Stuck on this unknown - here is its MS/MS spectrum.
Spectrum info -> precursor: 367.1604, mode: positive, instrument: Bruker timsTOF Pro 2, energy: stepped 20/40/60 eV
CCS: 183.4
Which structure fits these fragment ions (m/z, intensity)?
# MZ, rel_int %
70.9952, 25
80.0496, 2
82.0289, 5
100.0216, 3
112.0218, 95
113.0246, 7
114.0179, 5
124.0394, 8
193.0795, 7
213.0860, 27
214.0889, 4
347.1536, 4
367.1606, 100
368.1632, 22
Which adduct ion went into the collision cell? [M+H]+
Monoisotopic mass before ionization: 366.1526
What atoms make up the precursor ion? C17H24FN4O2S+
Which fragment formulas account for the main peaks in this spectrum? 347.1536 C17H23N4O2S+; 213.0860 C10H14FN2S+; 193.0795 C10H13N2S+; 124.0394 C6H6NO2+; 112.0218 C5H6NS+; 100.0216 C4H6NS+; 82.0289 C4H4NO+
Determine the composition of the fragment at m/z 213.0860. C10H14FN2S+
So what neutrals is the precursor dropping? FH (hydrogen fluoride) to 347.1536
Which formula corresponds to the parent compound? C17H23FN4O2S
RDB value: 8
Moieties: amide, tertiary amine, pyrrolidine, thiazole
Give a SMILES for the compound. Cc1nc(CN2CC(F)CC2CN(C)C(=O)c2c(C)noc2C)cs1
